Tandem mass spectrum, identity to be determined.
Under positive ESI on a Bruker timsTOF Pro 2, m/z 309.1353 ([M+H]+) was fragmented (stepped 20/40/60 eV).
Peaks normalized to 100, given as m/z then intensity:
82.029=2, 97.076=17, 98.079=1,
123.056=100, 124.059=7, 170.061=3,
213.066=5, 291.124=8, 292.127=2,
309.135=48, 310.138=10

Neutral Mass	308.1273
Formula	C17H16N4O2
Rdbe	12
Groups	amide, benzene ring, pyridine, pyrazole
Smiles	Cc1nn(C)cc1C(=O)Nc1cccc(Oc2ccccn2)c1
Name	1,3-dimethyl-N-[3-(pyridin-2-yloxy)phenyl]-1H-pyrazole-4-carboxamide
